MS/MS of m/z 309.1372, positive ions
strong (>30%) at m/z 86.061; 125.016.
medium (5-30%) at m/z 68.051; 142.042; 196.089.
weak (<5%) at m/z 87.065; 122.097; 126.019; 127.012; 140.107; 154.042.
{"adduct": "[M+H]+", "neutral_mass": "308.1292", "formula": "C16H21ClN2O2", "groups": "amide, alcohol, secondary amine, benzene ring, pyrrolidine, aryl chloride", "name": "(2R,4R)-N-[(2-chlorophenyl)methyl]-N-(cyclopropylmethyl)-4-hydroxypyrrolidine-2-carboxamide", "smiles": "O=C(C1CC(O)CN1)N(Cc1ccccc1Cl)CC1CC1", "instrument": "Bruker timsTOF Pro 2", "collision_energy": "40 eV", "ccs": "172.4"}
